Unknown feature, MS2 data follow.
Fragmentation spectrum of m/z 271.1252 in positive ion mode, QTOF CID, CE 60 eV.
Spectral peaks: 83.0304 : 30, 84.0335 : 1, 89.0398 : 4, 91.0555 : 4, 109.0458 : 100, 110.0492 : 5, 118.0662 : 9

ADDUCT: [M+H]+
NEUTRAL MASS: 270.1168
PRECURSOR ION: C16H16FN2O+
FRAGMENTS: 109.0458 C7H6F+
FORMULA: C16H15FN2O
RDBE: 10
GROUPS: amide; aniline nitrogen; benzene ring; aryl fluoride
SMILES: NC(=O)C1Cc2ccccc2N1Cc1ccc(F)cc1
